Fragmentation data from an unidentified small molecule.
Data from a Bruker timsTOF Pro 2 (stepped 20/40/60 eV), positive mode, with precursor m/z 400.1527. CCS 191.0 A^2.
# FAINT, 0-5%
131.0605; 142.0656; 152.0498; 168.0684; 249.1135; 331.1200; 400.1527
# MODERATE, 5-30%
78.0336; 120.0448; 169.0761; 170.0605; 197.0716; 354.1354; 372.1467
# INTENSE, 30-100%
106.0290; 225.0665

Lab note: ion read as [M+H]+, so M = 400.1527 - 1.0073 = 399.1454 Da.
Candidate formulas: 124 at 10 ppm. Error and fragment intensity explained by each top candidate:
C18H18FN7O3 -0.2 ppm, 100%
C19H22N5O3P -1.5 ppm, 96%
C20H22ClN5O2 -2.0 ppm, 96%
C21H17N7O2 +2.6 ppm, 100%
Coverage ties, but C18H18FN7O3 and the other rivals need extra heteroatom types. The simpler C21H17N7O2 is right (+2.6 ppm; RDBE 17).
How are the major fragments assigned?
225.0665 C13H9N2O2+, loss of C8H9N5
197.0716 C12H9N2O+, loss of C9H9N5O
169.0761 C11H9N2+, loss of C10H9N5O2
120.0448 C7H6NO+, loss of C14H12N6O
106.0290 C6H4NO+, loss of C15H14N6O
78.0336 C5H4N+, loss of C16H14N6O2
So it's Cc1nnnn1-c1cccc(NC(=O)c2cccc(NC(=O)c3cccnc3)c2)c1, which fits C21H17N7O2.
